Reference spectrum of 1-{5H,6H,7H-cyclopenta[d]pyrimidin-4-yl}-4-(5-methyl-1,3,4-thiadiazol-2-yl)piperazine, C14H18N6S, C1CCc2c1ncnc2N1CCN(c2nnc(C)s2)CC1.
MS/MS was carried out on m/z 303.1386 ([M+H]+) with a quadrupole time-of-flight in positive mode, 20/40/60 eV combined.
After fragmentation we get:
above 30% of base peak	303.140 162.103
5-30%	188.119 168.059 142.044 135.091
below 5%	230.141 160.088 148.087 134.077 133.077 119.061 107.061 99.002
CCS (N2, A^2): 167.3
